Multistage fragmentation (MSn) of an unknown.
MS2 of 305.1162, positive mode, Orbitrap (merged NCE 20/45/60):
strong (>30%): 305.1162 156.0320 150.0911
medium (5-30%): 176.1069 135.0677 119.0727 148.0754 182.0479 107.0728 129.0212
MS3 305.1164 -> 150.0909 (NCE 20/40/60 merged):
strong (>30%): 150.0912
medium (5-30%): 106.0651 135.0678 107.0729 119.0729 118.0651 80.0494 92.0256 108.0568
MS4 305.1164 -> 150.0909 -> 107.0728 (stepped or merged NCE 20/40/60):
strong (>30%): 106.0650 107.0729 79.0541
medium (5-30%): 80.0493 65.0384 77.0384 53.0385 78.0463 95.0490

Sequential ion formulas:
C15H18ClN4O+ -(C6H6ClN3)-> C9H12NO+ -(C2H3O)-> C7H9N+
Which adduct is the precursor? [M+H]+
Write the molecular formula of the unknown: C15H17ClN4O
Proposed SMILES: COc1cccc(N2CCN(c3ncc(Cl)cn3)CC2)c1
